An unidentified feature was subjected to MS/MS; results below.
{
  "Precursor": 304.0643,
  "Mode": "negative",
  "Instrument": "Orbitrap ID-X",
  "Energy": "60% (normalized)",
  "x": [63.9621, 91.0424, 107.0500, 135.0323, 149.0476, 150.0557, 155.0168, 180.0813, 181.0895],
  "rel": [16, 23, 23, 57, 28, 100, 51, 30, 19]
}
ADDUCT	[M-H]-
FORMULA	C15H15NO4S
SMILES	COC(=O)c1cccc(NS(=O)(=O)c2ccc(C)cc2)c1
NAME	MSAB
